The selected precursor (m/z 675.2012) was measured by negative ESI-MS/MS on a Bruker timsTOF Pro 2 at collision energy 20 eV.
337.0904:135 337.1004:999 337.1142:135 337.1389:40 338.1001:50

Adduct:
[2M-H]-
Provide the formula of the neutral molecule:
C14H18N4O4S
